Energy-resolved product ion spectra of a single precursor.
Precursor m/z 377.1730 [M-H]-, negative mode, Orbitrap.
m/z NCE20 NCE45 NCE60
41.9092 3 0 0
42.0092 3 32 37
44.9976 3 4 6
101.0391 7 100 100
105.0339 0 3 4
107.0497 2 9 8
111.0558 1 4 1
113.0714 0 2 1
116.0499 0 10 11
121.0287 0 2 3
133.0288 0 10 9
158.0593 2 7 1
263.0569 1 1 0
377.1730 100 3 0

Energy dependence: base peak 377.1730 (C20H21N6O2-) at low CE -> 101.0391 (C8H5-) at high CE.
Formula	C20H22N6O2
Smiles	O=C(OCc1ccccc1)N1CCN(C(c2ccccc2)c2nn[nH]n2)CC1
